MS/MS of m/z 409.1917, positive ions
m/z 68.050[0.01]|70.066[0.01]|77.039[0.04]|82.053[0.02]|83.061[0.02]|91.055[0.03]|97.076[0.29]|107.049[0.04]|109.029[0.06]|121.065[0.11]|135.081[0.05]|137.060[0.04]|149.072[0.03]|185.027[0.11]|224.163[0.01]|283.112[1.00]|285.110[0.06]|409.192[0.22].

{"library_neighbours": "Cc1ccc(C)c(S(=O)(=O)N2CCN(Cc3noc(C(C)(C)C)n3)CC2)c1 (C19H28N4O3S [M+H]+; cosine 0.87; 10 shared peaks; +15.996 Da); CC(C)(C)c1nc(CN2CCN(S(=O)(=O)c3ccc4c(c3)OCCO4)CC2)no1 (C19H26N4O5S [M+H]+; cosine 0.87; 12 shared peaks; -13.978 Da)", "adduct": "[M+H]+", "neutral_mass": "408.1831", "candidate_formulas": "C18H30ClF5O2 (-2.5 ppm), C19H28N4O4S (+3.2 ppm), C17H30FN2O6P (+4.6 ppm), C13H31Cl2FN6O3 (+6.2 ppm), C22H22F2N6 (-7.3 ppm); 116 CHNOPSFCl formulas within 10 ppm", "formula": "C19H28N4O4S", "diagnostic_ions": "77.039 = phenyl", "smiles": "CC(C)(C)c1nc(CN2CCN(S(=O)(=O)c3ccc(OCC)cc3)CC2)no1", "instrument": "Bruker timsTOF Pro 2", "collision_energy": "stepped 20/40/60 eV", "ccs": "206.2"}
